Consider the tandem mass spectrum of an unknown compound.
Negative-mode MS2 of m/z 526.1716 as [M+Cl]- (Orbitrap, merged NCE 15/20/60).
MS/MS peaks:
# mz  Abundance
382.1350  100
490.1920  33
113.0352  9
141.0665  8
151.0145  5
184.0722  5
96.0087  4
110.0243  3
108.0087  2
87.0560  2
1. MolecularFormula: C22H29N5O8
2. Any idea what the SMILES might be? c1cccc(COC(=O)NC(C)C(=O)NC(C)C(=O)NN(CC(N)=O)C(=O)C=CC(=O)OCC)c1
